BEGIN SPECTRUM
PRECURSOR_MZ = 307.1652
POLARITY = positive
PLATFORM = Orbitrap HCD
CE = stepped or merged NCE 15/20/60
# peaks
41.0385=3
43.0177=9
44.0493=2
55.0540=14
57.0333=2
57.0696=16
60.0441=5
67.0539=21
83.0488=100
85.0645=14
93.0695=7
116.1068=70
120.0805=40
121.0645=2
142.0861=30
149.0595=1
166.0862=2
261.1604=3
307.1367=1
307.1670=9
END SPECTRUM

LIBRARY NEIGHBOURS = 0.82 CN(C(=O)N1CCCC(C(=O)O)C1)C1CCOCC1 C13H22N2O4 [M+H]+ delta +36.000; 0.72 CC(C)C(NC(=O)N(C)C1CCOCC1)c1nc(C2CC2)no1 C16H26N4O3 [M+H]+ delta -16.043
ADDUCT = [M+H]+
NEUTRAL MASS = 306.1580
CANDIDATE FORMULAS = C16H22N2O4 (-0.1 ppm), C9H22N8O2S (-2.3 ppm), C10H23N6O3P (+3.3 ppm), C9H19F5N6 (-4.0 ppm), C17H23FN2S (+4.3 ppm); 12 CHNOPSFCl formulas within 5 ppm
FORMULA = C16H22N2O4
PRECURSOR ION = C16H23N2O4+
GROUPS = carboxylic acid, urea, benzene ring
SMILES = Cc1cccc(C(NC(=O)N(C)C2CCOCC2)C(=O)O)c1
